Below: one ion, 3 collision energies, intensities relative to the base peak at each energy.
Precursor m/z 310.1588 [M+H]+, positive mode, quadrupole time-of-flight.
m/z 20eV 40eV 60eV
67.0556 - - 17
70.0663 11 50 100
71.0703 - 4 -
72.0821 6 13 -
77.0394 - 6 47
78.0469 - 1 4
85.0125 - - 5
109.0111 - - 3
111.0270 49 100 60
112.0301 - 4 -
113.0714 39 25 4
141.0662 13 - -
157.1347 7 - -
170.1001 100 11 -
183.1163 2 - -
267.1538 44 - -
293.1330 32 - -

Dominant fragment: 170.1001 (C9H16NS+) at low energy, 70.0663 (C4H8N+) at high energy.
Assigned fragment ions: 293.1330 C15H21N2O2S+; 267.1538 C14H23N2OS+; 170.1001 C9H16NS+; 141.0662 C6H9N2O2+; 113.0714 C5H9N2O+; 111.0270 C6H7S+; 72.0821 C4H10N+; 70.0663 C4H8N+. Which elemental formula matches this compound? C15H23N3O2S. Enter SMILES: CCCN(CCc1cccs1)C(=O)C1CCCN1C(N)=O.
